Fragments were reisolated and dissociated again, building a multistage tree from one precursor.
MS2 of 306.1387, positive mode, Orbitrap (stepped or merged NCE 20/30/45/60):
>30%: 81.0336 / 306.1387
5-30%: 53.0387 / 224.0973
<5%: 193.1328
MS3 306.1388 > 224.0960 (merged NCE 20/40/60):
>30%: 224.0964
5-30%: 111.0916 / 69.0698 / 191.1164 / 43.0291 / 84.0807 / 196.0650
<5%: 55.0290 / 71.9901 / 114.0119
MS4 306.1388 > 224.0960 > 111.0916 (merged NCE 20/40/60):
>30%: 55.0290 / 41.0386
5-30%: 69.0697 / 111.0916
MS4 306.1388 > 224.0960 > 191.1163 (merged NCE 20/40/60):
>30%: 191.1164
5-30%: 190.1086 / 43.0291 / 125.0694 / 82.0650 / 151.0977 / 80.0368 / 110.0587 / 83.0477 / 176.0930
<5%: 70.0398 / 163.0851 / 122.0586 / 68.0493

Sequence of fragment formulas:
C14H20N5OS+ -(C5H6O)-> C9H14N5S+ -(HS)-> C9H13N5+
{"adduct": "[M+H]+", "formula": "C14H19N5OS", "class": "Organoheterocyclic compounds > Triazines > Aminotriazines", "smiles": "Nc1nc(CSCc2ccco2)nc(N2CCCCC2)n1"}
